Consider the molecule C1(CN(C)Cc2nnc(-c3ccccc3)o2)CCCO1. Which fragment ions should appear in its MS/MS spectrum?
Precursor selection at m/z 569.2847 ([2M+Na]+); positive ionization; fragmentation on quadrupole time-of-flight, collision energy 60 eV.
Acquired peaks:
{mz:296.137 ab:100 C15H19N3NaO2+; mz:128.107 ab:33 C7H14NO+; mz:84.082 ab:4 C5H10N+}
Ion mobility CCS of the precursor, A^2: 233.1
